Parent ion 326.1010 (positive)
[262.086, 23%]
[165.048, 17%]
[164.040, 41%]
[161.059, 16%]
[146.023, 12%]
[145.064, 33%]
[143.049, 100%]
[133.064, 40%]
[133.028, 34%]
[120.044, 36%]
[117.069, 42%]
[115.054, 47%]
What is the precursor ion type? [M+H]+. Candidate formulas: C12H20ClNO7 (+2.7 ppm), C18H15NO5 (-4.0 ppm), C14H11N7O3 (+4.3 ppm); 34 CHNOPSFCl formulas within 5 ppm. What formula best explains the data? C18H15NO5. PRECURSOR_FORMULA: C18H16NO5+. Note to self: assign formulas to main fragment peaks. 143.049 C10H7O+; 117.069 C9H9+; 115.054 C9H7+. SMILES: CC1(C(=O)Nc2ccccc2C(=O)O)Cc2ccccc2C(=O)O1. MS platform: Orbitrap ID-X. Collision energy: NCE 60.
